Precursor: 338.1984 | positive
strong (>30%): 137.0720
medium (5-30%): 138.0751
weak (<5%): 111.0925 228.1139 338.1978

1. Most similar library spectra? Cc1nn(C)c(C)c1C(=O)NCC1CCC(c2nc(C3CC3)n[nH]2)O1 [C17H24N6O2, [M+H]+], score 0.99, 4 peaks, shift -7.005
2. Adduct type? [M+H]+
3. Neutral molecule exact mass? 337.1903
4. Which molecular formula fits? C19H23N5O
5. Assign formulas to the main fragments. 137.0720 C7H9N2O+; 111.0925 C6H11N2+
6. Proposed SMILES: CCCc1c(NC(=O)c2c(C)nn(C)c2C)cnn1-c1ccccc1
7. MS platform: Bruker timsTOF Pro 2
8. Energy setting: 40 eV
9. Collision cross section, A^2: 186.9
